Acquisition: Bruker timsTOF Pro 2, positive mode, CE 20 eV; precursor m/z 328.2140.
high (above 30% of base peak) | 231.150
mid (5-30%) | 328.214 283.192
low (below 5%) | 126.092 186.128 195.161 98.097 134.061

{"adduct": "[M+H]+", "formula": "C18H25N5O", "smiles": "Cc1nc(C)n(CC2CCCCN2C(C(N)=O)c2ccccc2)n1", "name": "2-{2-[(3,5-dimethyl-1H-1,2,4-triazol-1-yl)methyl]piperidin-1-yl}-2-phenylacetamide"}
